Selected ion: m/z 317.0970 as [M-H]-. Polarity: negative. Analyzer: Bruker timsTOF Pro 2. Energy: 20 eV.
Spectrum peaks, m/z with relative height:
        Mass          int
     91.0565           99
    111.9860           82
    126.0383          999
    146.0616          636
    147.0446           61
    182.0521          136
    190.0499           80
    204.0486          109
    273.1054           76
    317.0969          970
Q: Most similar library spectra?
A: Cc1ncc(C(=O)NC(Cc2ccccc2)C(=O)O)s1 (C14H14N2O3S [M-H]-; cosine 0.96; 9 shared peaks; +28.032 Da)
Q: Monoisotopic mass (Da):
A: 318.1038
Q: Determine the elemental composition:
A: C16H18N2O3S
Q: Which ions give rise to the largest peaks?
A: 273.1054 C15H17N2OS-, 190.0499 C10H8NO3-, 182.0521 C8H10N2OS-, 147.0446 C9H7O2-, 146.0616 C9H8NO-, 126.0383 C6H8NS-, 111.9860 C4H2NOS-, 91.0565 C7H7-
Q: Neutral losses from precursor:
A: CO2 (carbon dioxide) to 273.1054
Q: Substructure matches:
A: carboxylic acid; amide; benzene ring; thiazole
Q: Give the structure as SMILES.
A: CCCc1ncc(C(=O)NC(Cc2ccccc2)C(=O)O)s1
